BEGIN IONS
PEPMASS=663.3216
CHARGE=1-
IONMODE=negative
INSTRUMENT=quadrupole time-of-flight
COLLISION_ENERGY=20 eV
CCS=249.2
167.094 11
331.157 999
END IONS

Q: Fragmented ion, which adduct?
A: [2M-H]-
Q: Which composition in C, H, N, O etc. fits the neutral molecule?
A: C17H21FN4O2
Q: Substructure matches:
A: amide, benzene ring, piperidine, aryl fluoride
Q: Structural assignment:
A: CC(CC(=O)N1CCCC(c2nc(=O)[nH][nH]2)C1)c1ccc(F)cc1
